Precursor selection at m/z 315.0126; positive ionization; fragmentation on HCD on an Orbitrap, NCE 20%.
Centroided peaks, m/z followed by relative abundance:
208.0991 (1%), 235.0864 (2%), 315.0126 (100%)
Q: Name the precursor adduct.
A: [M+H]+
Q: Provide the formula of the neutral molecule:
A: C15H11BrN2O
Q: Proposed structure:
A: Cc1nn(-c2ccc(Br)cc2)c2c(=O)ccccc12
